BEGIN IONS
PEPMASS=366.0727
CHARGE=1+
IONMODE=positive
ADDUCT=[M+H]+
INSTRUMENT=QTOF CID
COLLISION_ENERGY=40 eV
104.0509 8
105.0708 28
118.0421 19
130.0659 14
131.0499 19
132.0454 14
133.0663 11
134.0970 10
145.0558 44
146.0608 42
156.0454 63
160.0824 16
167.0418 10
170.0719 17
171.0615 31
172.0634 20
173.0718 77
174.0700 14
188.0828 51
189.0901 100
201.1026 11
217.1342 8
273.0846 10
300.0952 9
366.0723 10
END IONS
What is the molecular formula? C16H13F2N3O3S. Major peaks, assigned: 172.0634 C10H8N2O+. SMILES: COc1ccccc1-c1cc(NS(=O)(=O)c2cc(F)cc(F)c2)[nH]n1. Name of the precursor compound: 3,5-difluoro-N-[3-(2-methoxyphenyl)-1H-pyrazol-5-yl]benzene-1-sulfonamide.
